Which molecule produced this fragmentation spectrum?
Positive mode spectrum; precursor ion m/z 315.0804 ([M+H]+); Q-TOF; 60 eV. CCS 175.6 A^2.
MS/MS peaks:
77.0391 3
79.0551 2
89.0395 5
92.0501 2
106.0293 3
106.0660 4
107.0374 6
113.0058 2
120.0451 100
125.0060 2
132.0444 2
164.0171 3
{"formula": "C16H14N2O3S", "smiles": "Cc1ccc(-c2nc(C(=O)Nc3cccc(CO)c3)cs2)o1", "name": "N-[3-(hydroxymethyl)phenyl]-2-(5-methylfuran-2-yl)-1,3-thiazole-4-carboxamide"}
